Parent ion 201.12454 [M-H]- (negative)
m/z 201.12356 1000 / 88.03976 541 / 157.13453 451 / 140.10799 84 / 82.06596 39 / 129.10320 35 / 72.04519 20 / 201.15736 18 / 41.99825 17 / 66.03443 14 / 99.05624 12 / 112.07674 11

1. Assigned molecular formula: C9H18N2O3
2. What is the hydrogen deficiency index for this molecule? 2
3. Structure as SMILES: N(C(=O)C(N)CC(C)C)C(C)C(=O)O
4. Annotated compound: L-Leucyl-L-alanine
5. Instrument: Orbitrap ID-X, MSn scans merged into one pseudo-MS2
6. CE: merged NCE 20/30/40/60
